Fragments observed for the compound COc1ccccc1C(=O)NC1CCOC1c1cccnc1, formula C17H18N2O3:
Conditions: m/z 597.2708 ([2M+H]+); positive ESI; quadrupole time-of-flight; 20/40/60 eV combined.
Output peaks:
135.0459 -> I=23.4 <C8H7O2+>, 148.0770 -> I=11.1 <C9H10NO+>, 299.1402 -> I=100.0 <C17H19N2O3+>
